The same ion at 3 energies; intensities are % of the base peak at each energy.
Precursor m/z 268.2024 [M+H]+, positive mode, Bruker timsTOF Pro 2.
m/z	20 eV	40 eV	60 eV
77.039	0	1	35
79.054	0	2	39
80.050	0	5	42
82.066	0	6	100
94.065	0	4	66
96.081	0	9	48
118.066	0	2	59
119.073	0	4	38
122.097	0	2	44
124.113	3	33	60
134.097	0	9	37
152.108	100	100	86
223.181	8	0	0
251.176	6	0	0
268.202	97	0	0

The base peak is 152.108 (C9H14NO+) when the collision energy is low and 82.066 (C5H8N+) when it is high.
Can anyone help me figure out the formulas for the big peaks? 152.108 C9H14NO+, 134.097 C9H12N+, 124.113 C8H14N+, 122.097 C8H12N+, 119.073 C8H9N+, 118.066 C8H8N+, 96.081 C6H10N+, 94.065 C6H8N+. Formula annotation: C14H25N3O2. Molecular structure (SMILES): C(N)(=O)C(NC(=O)C1CCN(C2CC2)CC1)C(C)C. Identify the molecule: 2-[(1-cyclopropylpiperidin-4-yl)formamido]-3-methylbutanamide.
